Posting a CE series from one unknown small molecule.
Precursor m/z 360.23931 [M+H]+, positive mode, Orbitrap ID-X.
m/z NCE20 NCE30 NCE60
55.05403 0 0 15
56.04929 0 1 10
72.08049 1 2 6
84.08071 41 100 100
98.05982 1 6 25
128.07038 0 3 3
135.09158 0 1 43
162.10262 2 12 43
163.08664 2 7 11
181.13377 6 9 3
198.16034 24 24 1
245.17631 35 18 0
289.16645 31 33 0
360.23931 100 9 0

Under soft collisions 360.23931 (C19H30N5O2+) leads; under hard collisions 84.08071 (C5H10N+) leads.
1. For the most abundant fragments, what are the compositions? 289.16645 C15H21N4O2+, 245.17631 C14H21N4+, 198.16034 C10H20N3O+, 163.08664 C9H11N2O+, 162.10262 C9H12N3+, 135.09158 C8H11N2+, 98.05982 C5H8NO+, 84.08071 C5H10N+
2. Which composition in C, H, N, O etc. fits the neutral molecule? C19H29N5O2
3. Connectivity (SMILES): O=C(Cc1n[nH]c2c1CCCC2)NC1CCCN(C(=O)N2CCCC2)C1
